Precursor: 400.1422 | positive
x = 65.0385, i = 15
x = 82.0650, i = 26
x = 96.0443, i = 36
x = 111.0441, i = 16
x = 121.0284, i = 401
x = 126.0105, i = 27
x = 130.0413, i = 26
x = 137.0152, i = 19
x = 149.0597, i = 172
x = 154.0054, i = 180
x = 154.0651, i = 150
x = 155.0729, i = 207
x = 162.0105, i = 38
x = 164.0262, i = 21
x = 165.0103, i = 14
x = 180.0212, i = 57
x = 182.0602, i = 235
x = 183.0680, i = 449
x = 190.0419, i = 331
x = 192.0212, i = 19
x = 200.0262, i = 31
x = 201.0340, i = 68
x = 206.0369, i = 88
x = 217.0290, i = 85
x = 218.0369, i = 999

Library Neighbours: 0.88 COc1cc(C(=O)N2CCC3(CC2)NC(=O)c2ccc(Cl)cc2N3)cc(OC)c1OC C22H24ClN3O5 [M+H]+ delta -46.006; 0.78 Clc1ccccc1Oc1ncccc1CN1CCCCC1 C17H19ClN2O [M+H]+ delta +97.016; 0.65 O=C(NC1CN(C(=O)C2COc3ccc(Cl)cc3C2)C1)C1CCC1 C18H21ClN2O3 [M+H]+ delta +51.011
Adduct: [M+H]+
Formula: C21H22ClN3O3
Rdbe: 12
Smiles: CCOc1ccc(C(=O)N2CCC3(CC2)NC(=O)c2cccc(Cl)c2N3)cc1
Name: 8'-CHLORO-1-(4-ETHOXYBENZOYL)-3',4'-DIHYDRO-1'H-SPIRO[PIPERIDINE-4,2'-QUINAZOLIN]-4'-ONE
Instrument: Orbitrap ID-X
Collision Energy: 60% (normalized)
